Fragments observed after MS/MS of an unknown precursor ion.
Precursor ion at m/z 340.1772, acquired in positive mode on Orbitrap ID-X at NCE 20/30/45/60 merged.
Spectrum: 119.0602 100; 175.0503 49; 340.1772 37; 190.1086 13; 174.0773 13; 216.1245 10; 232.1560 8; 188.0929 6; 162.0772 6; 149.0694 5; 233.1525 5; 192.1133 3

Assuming [M+H]+, what neutral mass results? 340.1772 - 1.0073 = 339.1699 Da.
Formula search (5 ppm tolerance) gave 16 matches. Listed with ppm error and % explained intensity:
C18H21N5O2 +1.2 ppm, 100%
C15H22FN5O3 -2.2 ppm, 100%
C13H22ClN9 +3.7 ppm, 78%
C16H26N3O3P -3.7 ppm, 80%
Rather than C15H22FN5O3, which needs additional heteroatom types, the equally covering C18H21N5O2 is selected (+1.2 ppm, RDBE 11).
What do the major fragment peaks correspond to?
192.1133 C10H14N3O+, loss of C8H8N2O
175.0503 C9H7N2O2+, loss of C9H15N3
119.0602 C7H7N2+, loss of C11H15N3O2
Note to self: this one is Cn1cc(-c2ccc(C(=O)N3CCC(c4ccnn4C)CC3)o2)cn1, C18H21N5O2.
